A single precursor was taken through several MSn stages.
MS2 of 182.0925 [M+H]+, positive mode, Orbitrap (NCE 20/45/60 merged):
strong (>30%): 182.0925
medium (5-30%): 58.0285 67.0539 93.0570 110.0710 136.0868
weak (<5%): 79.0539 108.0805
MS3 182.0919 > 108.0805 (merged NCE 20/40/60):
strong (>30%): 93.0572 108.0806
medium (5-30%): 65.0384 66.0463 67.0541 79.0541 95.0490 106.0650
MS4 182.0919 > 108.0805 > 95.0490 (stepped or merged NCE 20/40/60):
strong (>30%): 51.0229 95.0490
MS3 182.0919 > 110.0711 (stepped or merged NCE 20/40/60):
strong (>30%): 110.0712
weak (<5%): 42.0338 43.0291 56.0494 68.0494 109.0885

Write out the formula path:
C8H12N3O2+ -(C3H4O2)-> C5H8N3+
formula	C8H11N3O2
smiles	Cn1nnc2c1CC(C(=O)O)CC2
